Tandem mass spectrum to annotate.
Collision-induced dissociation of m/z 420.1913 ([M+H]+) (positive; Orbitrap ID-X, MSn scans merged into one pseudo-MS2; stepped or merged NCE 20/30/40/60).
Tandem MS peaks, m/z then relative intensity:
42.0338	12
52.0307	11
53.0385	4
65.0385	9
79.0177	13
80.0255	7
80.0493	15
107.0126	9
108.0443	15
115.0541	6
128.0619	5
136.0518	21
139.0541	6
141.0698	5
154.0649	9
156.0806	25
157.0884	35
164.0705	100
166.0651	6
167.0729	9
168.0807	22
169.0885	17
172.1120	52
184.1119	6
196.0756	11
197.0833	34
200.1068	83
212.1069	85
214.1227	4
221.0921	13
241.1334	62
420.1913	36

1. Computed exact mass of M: 419.1845
2. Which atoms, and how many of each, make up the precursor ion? C24H26N3O4+
3. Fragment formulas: 241.1334 C15H17N2O+, 212.1069 C14H14NO+, 200.1068 C13H14NO+, 172.1120 C12H14N+, 164.0705 C9H10NO2+
4. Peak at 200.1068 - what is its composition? C13H14NO+
5. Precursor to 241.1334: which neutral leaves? C9H9NO3
6. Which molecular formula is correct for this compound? C24H25N3O4
7. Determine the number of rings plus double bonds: 14
8. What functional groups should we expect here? amide, tertiary amine, benzene ring, pyridine
9. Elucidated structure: Cc1cc(C)c2[nH]c3c(c(=O)c2c1)CN(CC(=O)Nc1ccc2c(c1)OCCO2)CC3
